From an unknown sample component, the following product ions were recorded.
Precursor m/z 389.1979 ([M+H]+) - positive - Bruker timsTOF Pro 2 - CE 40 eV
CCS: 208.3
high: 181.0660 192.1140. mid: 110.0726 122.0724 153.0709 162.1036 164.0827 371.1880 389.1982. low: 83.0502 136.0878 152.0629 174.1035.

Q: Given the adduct [M+H]+, what is the neutral mass? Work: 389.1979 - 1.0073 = 388.1906 Da.
Within 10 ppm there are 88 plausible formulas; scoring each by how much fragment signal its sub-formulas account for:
C15H26ClFN8O +1.1 ppm, 96%
C20H25FN4O3 -1.1 ppm, 100%
C14H26FN8O2P +1.5 ppm, 100%
C23H24N4O2 +1.8 ppm, 100%
C21H29N2O3P -2.5 ppm, 94%
Parsimony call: C23H24N4O2 (+1.8 ppm, RDBE 14) beats C20H25FN4O3, which covers the fragments equally but needs more heteroatom kinds.
Reading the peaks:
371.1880 C23H23N4O+, loss of water (H2O)
192.1140 C10H14N3O+, loss of C13H11NO
181.0660 C13H9O+, loss of C10H16N4O
164.0827 C8H10N3O+, loss of C15H15NO
153.0709 C12H9+, loss of C11H16N4O2
122.0724 C6H8N3+, loss of C17H17NO2
110.0726 C5H8N3+, loss of C18H17NO2
Verdict: Cc1nccc(NC2COCCC2NC(=O)c2ccc(-c3ccccc3)cc2)n1 (formula C23H24N4O2).
